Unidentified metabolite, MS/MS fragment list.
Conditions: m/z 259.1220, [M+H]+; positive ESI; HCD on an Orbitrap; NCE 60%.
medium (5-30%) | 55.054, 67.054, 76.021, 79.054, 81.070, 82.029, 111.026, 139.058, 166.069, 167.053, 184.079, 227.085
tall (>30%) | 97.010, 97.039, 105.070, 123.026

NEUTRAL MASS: 258.1150
FORMULA: C10H18N4O2S
RDBE: 4
SMILES: C(CCCC1SCC2NC(=O)NC21)C(=O)NN
NAME: Biotin hydrazide
